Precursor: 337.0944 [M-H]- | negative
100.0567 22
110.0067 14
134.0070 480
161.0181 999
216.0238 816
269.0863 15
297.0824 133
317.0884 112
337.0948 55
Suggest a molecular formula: C15H16F2N4OS. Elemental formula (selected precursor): C15H15F2N4OS-. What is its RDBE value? 9. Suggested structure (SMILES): O=C(NCc1nc(-c2ccncc2)cs1)N1CCCC1C(F)F. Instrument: Bruker timsTOF Pro 2. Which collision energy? 20/40/60 eV combined. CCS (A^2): 180.8.
